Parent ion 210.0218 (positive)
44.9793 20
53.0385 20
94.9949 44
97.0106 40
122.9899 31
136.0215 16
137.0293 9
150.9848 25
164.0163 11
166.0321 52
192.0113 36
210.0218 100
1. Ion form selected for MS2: [M+H]+
2. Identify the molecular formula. C9H7NO3S
3. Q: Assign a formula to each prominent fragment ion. 192.0113 C9H6NO2S+; 166.0321 C8H8NOS+; 53.0385 C4H5+
4. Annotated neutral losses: H2O (water) to 192.0113, CO2 (carbon dioxide) to 166.0321
5. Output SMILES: Cc1nc(-c2cc(C(=O)O)co2)cs1
6. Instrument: Orbitrap ID-X, MSn scans merged into one pseudo-MS2
7. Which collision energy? NCE 20/30/40/45/60 merged
